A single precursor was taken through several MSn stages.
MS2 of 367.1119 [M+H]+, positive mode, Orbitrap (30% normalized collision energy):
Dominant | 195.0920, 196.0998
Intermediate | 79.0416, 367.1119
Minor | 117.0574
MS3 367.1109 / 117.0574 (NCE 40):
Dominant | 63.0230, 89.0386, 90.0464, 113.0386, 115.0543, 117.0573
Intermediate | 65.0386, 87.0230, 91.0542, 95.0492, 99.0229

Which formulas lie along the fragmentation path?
C20H19N2O3S+, minus C12H12NO3S gives C8H7N+
Formula	C20H18N2O3S
Smiles	COc1ccc(S(=O)(=O)Nc2ccccc2C=Cc2ccncc2)cc1
